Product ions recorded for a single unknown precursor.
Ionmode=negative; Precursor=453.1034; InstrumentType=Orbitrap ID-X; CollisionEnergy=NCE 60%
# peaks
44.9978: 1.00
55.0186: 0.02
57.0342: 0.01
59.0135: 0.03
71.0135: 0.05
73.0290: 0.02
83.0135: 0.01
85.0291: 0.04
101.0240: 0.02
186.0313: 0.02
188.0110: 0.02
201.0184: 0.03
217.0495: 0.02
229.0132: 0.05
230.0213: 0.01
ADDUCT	[M+HCOO]-
NEUTRAL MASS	408.1056
PRECURSOR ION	C20H21O12-
FRAGMENTS	229.0132 C12H5O5-; 71.0135 C3H3O2-; 44.9978 CHO2-
DIAGNOSTIC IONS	59.0135 = acetate or sugar cross-ring ion
FORMULA	C19H20O10
RDBE	10
CLASS	1-benzopyrans
NP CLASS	Polyketides > Chromanes
GROUPS	alcohol; methoxy; glycoside; benzene ring; furan
NAME	Khelloside
SMILES	COc1c2ccoc2cc2oc(COC3OC(CO)C(O)C(O)C3O)cc(=O)c12
